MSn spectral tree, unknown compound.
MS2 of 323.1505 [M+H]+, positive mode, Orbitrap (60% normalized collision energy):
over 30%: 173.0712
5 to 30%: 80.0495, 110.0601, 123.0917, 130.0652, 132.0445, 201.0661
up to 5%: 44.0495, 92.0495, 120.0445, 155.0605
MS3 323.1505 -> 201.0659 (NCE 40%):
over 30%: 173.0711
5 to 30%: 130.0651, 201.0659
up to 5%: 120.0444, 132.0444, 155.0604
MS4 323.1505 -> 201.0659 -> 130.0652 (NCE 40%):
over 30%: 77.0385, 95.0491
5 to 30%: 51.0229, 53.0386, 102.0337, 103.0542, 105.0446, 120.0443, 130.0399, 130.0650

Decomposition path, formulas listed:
C18H19N4O2+ -(C7H10N2)-> C11H9N2O2+
Q: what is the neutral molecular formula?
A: C18H18N4O2
Q: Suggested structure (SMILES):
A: C(Cc1nc2ccccc2c(=O)[nH]1)C(=O)N(C)Cc1ccccn1
Q: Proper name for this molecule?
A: N-methyl-3-(4-oxo-3,4-dihydroquinazolin-2-yl)-N-[(pyridin-2-yl)methyl]propanamide
